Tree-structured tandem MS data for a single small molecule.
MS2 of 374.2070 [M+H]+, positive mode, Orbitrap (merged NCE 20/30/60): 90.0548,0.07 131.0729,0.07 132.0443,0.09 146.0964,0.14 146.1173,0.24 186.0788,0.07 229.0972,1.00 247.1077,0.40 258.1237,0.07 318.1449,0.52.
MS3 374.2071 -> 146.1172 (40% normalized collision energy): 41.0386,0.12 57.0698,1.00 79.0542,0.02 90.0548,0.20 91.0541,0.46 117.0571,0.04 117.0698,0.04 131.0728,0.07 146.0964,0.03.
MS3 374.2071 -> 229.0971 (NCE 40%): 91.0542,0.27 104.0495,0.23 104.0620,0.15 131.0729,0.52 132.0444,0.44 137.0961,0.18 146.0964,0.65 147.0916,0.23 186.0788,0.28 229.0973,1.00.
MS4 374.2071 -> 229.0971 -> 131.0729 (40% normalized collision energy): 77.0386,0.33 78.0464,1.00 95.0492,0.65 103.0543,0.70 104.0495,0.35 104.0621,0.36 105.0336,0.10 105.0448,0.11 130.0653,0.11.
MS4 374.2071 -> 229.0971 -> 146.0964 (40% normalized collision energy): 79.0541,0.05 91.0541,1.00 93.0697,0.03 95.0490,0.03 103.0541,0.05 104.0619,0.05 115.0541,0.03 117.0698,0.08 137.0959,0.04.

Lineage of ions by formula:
C20H28N3O4+ -(C13H12N2O2)-> C7H16NO2+
C20H28N3O4+ -(C7H15NO2)-> C13H13N2O2+
From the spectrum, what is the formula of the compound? C20H27N3O4. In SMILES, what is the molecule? CCC(C)N(CC(=O)OC)C(=O)c1nn(-c2ccc(C(C)C)cc2)cc1O.
